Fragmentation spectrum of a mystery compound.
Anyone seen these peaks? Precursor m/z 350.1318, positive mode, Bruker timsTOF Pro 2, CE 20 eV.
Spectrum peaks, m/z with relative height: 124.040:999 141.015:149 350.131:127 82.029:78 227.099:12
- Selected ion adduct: [M+H]+
- Formula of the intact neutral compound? C17H17F2N3O3
- Structure, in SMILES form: Cc1noc(C)c1C(=O)N1CCN(C(=O)c2ccc(F)c(F)c2)CC1
